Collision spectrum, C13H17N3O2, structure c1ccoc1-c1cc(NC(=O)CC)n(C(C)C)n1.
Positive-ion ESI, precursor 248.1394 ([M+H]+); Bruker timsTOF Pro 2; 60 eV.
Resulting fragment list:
m/z (Th)     INTENSITY
122.072      223
106.029      519
105.045      1000
95.061       372
93.045       217
79.043       180
78.035       512
68.051       515
Collision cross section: 158.9
